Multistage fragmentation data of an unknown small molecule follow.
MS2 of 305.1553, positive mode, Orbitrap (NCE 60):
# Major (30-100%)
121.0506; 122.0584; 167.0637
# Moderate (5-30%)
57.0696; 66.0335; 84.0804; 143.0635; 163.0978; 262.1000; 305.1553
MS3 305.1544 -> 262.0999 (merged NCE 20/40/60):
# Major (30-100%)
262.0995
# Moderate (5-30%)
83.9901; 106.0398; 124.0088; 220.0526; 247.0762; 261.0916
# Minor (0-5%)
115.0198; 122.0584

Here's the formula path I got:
C14H21N6S+ -(C3H7)-> C11H14N6S+
{"adduct": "[M+H]+", "formula": "C14H20N6S", "name": "3-isobutyl-6-(3-isobutyl-1H-pyrazol-5-yl)[1,2,4]triazolo[3,4-b][1,3,4]thiadiazole", "smiles": "CC(C)Cc1cc(-c2nn3c(CC(C)C)nnc3s2)n[nH]1"}
